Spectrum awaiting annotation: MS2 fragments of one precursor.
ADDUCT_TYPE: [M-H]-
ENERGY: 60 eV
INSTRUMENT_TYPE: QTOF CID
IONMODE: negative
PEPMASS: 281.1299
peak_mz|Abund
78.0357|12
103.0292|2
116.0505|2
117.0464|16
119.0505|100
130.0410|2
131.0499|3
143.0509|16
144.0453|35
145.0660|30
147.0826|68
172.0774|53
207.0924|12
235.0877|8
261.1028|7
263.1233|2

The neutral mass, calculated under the [M-H]- assumption, is 281.1299 + 1.0073 = 282.1372 Da.
24 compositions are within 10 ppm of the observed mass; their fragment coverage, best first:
C7H19FN8OS -5.2 ppm, 99%
C10H15FN8O +6.7 ppm, 98%
C17H18N2O2 +1.2 ppm, 97%
Fragment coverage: C17H18N2O2 equals C7H19FN8OS. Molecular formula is C17H18N2O2 (+1.2 ppm, RDBE 10).
MS2 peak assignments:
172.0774 C11H10NO-, loss of C6H7NO
147.0826 C10H11O-, loss of C7H6N2O
145.0660 C10H9O-, loss of C7H8N2O
144.0453 C9H6NO-, loss of C8H11NO
119.0505 C8H7O-, loss of C9H10N2O
Substructures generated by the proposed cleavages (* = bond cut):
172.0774 *NC(=O)c1ccc2c(c1*)CCCC2
147.0826 *c1ccc2c(c1O)CCCC2
145.0660 *c1ccc2c(c1O)CCCC2
Annotation: O=C(NCc1ccncc1)c1ccc2c(c1O)CCCC2, C17H18N2O2
